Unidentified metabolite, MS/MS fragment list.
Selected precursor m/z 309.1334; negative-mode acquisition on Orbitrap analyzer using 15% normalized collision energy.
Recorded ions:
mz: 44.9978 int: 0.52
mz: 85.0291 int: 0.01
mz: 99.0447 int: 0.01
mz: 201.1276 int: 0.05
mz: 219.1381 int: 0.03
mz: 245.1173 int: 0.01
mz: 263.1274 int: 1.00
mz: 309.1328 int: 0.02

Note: [M+HCOO]- assumed; M = 309.1334 - 44.9982 = 264.1352 Da.
Only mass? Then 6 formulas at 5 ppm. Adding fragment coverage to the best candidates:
C9H21N4O3P +0.3 ppm, 99%
C10H21ClN4O2 -0.4 ppm, 100%
C15H20O4 -3.6 ppm, 100%
Rather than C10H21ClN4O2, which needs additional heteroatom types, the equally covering C15H20O4 is selected (-3.6 ppm, RDBE 6).
Diagnostic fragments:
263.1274 C15H19O4-, loss of formic acid from the adduct (CH2O2)
219.1381 C14H19O2-, loss of C2H2O4
201.1276 C14H17O-, loss of C2H4O5
44.9978 CHO2-, loss of C15H20O4
Assign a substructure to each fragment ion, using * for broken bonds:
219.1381 *C(=C)C1C(*)C=C(C)CCC=C(CO)CC1O
Confirmed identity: (6Z,10E)-4-hydroxy-6-(hydroxymethyl)-10-methyl-3-methylidene-3a,4,5,8,9,11a-hexahydrocyclodeca[b]furan-2-one, C15H20O4, C=C1C(=O)OC2C=C(C)CCC=C(CO)CC(O)C12
Biosynthetic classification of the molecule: Terpenoids; Sesquiterpenoids
